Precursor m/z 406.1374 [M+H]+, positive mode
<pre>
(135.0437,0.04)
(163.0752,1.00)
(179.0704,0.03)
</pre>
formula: C20H18F3N3O3
fragments: 163.0752 C10H11O2+, 135.0437 C8H7O2+
smiles: C(NC(=O)Cn1c(C(F)(F)F)nc2ccccc21)c1ccc2c(c1)OCCCO2
name: N-[(3,4-DIHYDRO-2H-1,5-BENZODIOXEPIN-7-YL)METHYL]-2-[2-(TRIFLUOROMETHYL)-1H-1,3-BENZODIAZOL-1-YL]ACETAMIDE
instrument: Orbitrap ID-X
collision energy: 45% (normalized)
